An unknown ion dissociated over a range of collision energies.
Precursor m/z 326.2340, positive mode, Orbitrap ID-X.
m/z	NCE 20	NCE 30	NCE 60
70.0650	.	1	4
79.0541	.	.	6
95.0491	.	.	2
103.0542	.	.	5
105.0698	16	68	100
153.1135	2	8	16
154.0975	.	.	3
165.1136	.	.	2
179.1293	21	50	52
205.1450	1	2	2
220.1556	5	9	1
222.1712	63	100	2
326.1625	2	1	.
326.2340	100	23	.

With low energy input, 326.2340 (C19H28N5+) is the prominent product ion; with high energy input, 105.0698 (C8H9+) is.
1. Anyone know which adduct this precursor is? [M+H]+
2. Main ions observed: 222.1712 C11H20N5+; 179.1293 C9H15N4+; 153.1135 C7H13N4+; 105.0698 C8H9+
3. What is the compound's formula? C19H27N5
4. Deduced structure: Cc1cc(N(C)C)nc(N2CCN(C(C)c3ccccc3)CC2)n1
